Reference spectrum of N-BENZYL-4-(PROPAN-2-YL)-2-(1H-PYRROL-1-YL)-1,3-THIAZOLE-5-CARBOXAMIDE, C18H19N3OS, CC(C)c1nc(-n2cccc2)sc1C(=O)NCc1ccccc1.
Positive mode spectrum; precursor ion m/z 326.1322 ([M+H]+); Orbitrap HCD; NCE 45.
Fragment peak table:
              m/z RelativeIntensity               ion
=====================================================
           91.054               100             C7H7+
          193.079                26        C10H13N2S+
          178.056                14         C9H10N2S+
          219.059                 9       C11H11N2OS+
          326.132                 9       C18H20N3OS+
          143.085                 6
           99.026                 6
          177.048                 4          C9H9N2S+
          151.032                 4          C7H7N2S+
           68.049                 4            C4H6N+
           93.045                 3
          191.064                 3        C10H11N2S+
          110.006                 3
